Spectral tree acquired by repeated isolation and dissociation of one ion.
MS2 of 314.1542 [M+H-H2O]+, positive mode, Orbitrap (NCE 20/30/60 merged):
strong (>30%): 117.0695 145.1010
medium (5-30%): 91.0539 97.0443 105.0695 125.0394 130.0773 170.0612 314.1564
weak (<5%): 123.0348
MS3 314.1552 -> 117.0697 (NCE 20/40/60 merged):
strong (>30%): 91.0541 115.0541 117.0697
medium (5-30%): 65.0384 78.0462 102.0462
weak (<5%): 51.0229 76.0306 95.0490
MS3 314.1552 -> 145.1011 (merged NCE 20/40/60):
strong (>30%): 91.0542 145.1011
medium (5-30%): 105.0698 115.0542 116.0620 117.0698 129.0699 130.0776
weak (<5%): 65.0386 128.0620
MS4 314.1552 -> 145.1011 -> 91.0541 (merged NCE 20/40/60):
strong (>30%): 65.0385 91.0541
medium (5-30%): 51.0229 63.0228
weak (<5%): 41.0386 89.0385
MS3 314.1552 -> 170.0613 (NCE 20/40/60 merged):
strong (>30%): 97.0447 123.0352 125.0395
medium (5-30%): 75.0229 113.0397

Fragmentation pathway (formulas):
C19H21FNO2+ -(C10H12FNO2)-> C9H9+
C19H21FNO2+ -(C8H8FNO2)-> C11H13+ -(C4H6)-> C7H7+
C19H21FNO2+ -(C11H12)-> C8H9FNO2+
1. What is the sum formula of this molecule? C19H22FNO3
2. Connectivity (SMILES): C(=O)(COc1ccc(F)cc1)NCC(C)(O)CCc1ccccc1
